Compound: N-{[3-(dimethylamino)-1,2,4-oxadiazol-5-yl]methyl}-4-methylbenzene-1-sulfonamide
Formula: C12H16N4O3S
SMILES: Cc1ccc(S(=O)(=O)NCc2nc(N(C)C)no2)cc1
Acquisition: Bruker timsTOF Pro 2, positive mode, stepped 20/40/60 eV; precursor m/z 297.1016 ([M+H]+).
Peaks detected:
Mass  height %
91.055  100.0
142.086  92.6
155.017  38.9
141.078  13.7
297.102  13.6
126.067  7.0
127.062  3.8
71.062  2.1
Collision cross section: 165.7
